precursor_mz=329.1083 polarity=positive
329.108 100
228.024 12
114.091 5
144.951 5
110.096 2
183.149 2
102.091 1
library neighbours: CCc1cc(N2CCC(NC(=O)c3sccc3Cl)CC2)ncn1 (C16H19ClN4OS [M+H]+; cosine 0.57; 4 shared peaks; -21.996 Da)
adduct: [M+H]+
neutral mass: 328.1012
candidate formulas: C15H21ClN2O2S (-0.6 ppm), C13H23ClFO4P (+1.1 ppm), C24H12N2 (+3.0 ppm); 36 CHNOPSFCl formulas within 5 ppm
formula: C15H21ClN2O2S
fragments: 228.024 C10H11ClNOS+, 144.951 C5H2ClOS+, 114.091 C6H12NO+
groups: amide; methoxy; tertiary amine; piperidine; pyrrolidine; thiophene; aryl chloride
smiles: COC1CCN(C2CCN(C(=O)c3ccc(Cl)s3)CC2)C1
instrument: Orbitrap ID-X
collision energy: 20% (normalized)
